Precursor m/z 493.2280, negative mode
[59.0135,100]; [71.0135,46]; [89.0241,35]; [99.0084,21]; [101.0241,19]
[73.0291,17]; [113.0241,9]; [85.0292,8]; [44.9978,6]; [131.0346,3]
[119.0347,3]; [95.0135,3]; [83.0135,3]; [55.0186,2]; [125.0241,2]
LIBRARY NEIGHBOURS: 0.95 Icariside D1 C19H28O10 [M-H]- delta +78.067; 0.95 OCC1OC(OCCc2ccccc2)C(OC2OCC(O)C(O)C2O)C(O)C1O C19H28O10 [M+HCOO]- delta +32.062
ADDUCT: [M+HCOO]-
FORMULA: C21H36O10
FRAGMENTS: 89.0241 C3H5O3-, 71.0135 C3H3O2-, 59.0135 C2H3O2-
CLASS: Lipids and lipid-like molecules > Prenol lipids > Terpene glycosides
SMILES: C(COC1OC(COC2OCC(O)(CO)C2O)C(O)C(O)C1O)=C(C)CCC=C(C)C
MAIN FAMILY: Hypoxidaceae
INSTRUMENT: Orbitrap ID-X
COLLISION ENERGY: NCE 60
